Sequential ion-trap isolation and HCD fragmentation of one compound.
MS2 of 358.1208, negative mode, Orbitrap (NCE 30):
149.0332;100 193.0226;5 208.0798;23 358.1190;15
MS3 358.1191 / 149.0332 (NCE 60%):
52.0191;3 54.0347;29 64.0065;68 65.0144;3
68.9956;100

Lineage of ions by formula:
C16H19F3N3OS-, minus C11H15NOS gives C5H4F3N2-
Which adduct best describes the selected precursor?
[M-H]-
Neutral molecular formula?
C16H20F3N3OS
Likely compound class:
Azoles / Pyrazoles
Molecular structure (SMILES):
FC(F)(F)c1nn(C)cc1C(=O)Nc1ccsc1C(C)CC(C)C
What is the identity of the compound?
Penthiopyrad
